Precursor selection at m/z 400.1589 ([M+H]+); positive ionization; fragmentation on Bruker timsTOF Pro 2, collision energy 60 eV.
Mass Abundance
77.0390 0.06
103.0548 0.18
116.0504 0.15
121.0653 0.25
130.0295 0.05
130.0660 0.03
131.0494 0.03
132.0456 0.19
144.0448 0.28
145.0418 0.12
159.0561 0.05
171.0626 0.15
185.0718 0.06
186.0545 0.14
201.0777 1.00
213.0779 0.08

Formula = C20H19F2N5O2
Smiles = CC(NCc1nnc2n(C)c(=O)c3ccccc3n12)c1cccc(OC(F)F)c1
